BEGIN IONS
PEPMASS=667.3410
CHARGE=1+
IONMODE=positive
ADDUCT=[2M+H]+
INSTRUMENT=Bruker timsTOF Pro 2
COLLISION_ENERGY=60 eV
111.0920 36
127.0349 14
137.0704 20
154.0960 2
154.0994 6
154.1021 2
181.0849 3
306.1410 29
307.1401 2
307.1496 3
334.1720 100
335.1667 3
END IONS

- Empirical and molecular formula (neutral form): C18H21F2N3O
- Annotated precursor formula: C36H43F4N6O2+
- Assign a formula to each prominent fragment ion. 334.1720 C18H22F2N3O+, 306.1410 C16H18F2N3O+, 137.0704 C7H9N2O+, 127.0349 C7H5F2+, 111.0920 C6H11N2+
- Any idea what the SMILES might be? Cc1nn(C)c(C)c1C(=O)NCC1(c2c(F)cccc2F)CCC1
